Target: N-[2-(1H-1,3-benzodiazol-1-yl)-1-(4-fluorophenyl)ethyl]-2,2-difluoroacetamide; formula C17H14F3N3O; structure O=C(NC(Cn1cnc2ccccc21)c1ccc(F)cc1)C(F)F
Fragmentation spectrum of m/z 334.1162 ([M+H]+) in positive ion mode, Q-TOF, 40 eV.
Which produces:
BEGIN PEAKS
91.0545; 4 C7H7+,
92.0497; 2,
101.0390; 11 C8H5+,
118.0655; 5 C8H8N+,
119.0607; 100 C7H7N2+,
121.0452; 60 C8H6F+,
137.0641; 37 C8H8FN+,
138.0717; 32 C8H9FN+,
139.0558; 4,
148.0557; 3 C9H7FN+,
165.0581; 2 C9H8FNO+,
171.0423; 6,
178.0462; 7 C10H6F2N+,
198.0530; 11 C10H7F3N+,
216.0630; 13 C10H9F3NO+,
239.0980; 3 C15H12FN2+
END PEAKS
Collision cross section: 173.3
